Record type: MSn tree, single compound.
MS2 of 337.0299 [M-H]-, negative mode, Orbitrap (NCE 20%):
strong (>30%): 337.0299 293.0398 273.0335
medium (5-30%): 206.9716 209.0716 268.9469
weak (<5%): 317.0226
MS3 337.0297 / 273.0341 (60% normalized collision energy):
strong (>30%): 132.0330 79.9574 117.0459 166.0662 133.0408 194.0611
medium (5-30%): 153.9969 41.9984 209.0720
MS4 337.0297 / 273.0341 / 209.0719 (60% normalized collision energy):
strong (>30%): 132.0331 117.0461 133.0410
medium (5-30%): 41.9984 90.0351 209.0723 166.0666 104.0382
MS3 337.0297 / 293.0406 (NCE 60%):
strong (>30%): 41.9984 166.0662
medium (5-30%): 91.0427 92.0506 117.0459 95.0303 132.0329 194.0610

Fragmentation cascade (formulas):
C14H10FN2O5S-, minus CHFO2 gives C13H9N2O3S-
C14H10FN2O5S-, minus CO2 gives C13H10FN2O3S-
Q: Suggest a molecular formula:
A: C14H11FN2O5S
Q: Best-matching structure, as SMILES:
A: NC(=O)c1ccccc1NS(=O)(=O)c1ccc(C(=O)O)cc1F
